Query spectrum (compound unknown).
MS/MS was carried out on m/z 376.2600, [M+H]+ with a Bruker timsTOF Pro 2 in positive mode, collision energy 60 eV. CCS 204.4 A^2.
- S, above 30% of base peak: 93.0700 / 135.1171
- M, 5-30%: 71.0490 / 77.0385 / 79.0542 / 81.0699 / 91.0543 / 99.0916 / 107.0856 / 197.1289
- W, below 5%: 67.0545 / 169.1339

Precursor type [M+H]+; M(neutral) = 376.2600 - 1.0073 = 375.2527 Da.
10 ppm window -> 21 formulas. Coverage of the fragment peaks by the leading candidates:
C21H33N3O3 +1.4 ppm, 100%
C15H34N7O2P +4.2 ppm, 100%
C14H30FN9O2 +5.5 ppm, 100%
C17H29N9O +8.6 ppm, 93%
Coverage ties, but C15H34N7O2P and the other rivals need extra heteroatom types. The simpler C21H33N3O3 is right (+1.4 ppm; RDBE 7).
Assign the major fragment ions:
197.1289 C10H17N2O2+, loss of C11H17NO
169.1339 C9H17N2O+, loss of C12H17NO2
135.1171 C10H15+, loss of C11H19N3O3
107.0856 C8H11+, loss of C13H23N3O3
99.0916 C5H11N2+, loss of C16H23NO3
93.0700 C7H9+, loss of C14H25N3O3
81.0699 C6H9+, loss of C15H25N3O3
79.0542 C6H7+, loss of C15H27N3O3
71.0490 C4H7O+, loss of C17H27N3O2
Annotated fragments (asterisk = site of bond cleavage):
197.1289 *CN1CCN(C(=O)C2CCCO2)CC1
135.1171 *C12CC3CC(CC(C3)C1)C2
99.0916 *CN1CCN(*)CC1
71.0490 *C1CCCO1
Confirmed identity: N-(adamantan-1-yl)-2-[4-(oxolane-2-carbonyl)piperazin-1-yl]acetamide, C21H33N3O3, O=C(CN1CCN(C(=O)C2CCCO2)CC1)NC12CC3CC(CC(C3)C1)C2
Exact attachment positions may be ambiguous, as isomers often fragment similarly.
